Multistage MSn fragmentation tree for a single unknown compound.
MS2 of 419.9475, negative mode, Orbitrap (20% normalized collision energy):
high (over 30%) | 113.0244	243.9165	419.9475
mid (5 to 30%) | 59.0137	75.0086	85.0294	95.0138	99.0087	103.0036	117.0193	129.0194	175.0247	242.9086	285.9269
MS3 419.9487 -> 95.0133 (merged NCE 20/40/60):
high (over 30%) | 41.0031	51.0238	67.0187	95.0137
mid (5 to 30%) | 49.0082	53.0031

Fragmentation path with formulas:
C14H12BrClNO7- -(C9H9BrClNO5)-> C5H3O2-
Ion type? [M-H]-. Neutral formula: C14H13BrClNO7. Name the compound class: Organooxygen compounds / Carbohydrates and carbohydrate conjugates. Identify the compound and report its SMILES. O=C(O)C1OC(Oc2c[nH]c3ccc(Br)c(Cl)c23)C(O)C(O)C1O.
